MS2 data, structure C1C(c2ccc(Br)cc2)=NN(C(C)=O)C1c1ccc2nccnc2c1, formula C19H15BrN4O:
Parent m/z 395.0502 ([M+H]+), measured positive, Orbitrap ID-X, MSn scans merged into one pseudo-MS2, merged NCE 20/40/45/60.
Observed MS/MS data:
42.034 (3, C2H4N+), 144.068 (10, C9H8N2+), 155.060 (8, C10H7N2+), 172.087 (10, C10H10N3+), 209.016 (100), 222.987 (12, C9H8BrN2+), 256.087 (3, C17H10N3+), 336.013 (4, C17H11BrN3+), 395.050 (20, C19H16BrN4O+)
